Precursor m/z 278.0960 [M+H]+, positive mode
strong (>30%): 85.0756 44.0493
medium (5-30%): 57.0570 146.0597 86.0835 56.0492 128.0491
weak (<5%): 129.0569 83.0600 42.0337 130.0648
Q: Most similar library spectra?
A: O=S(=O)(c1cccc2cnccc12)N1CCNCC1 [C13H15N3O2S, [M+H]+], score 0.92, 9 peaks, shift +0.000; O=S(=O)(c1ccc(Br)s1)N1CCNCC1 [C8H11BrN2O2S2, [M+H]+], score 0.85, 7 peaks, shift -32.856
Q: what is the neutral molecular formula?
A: C13H15N3O2S
Q: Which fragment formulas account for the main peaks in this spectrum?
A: 129.0569 C9H7N+; 86.0835 C4H10N2+; 85.0756 C4H9N2+; 57.0570 C3H7N+; 56.0492 C3H6N+; 44.0493 C2H6N+
Q: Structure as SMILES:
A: O=S(=O)(c1cccc2ncccc12)N1CCNCC1
Q: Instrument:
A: Orbitrap ID-X
Q: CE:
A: NCE 60
